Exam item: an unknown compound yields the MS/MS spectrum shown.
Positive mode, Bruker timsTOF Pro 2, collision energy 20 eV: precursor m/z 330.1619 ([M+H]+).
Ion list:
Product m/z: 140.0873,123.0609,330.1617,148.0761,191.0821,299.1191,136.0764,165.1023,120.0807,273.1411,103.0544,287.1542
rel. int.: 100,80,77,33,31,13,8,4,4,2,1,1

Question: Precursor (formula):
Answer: C18H21FN3O2+
Question: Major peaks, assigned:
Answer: 148.0761 C9H10NO+, 140.0873 C8H11FN+, 123.0609 C8H8F+
Question: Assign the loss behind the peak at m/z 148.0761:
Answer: C9H11FN2O
Question: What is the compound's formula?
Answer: C18H20FN3O2
Question: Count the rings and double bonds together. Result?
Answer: 10
Question: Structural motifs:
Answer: amide, urea, benzene ring, aryl fluoride
Question: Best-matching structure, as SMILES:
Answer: CNC(=O)c1ccc(CNC(=O)NCCc2ccc(F)cc2)cc1
